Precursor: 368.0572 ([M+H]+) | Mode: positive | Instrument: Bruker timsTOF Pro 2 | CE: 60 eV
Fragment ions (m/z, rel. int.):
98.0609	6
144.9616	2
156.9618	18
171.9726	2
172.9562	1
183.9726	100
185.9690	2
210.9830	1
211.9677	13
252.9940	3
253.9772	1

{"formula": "C16H15Cl2N3O3", "smiles": "Cc1oc(-c2ccc(Cl)c(Cl)c2)nc1C(=O)NC1CCN(C)C1=O"}
